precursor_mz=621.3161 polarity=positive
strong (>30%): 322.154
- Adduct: [2M+Na]+
- Neutral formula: C17H21N3O2
- MS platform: Bruker timsTOF Pro 2
- CE: 20/40/60 eV combined
- CCS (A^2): 261.3
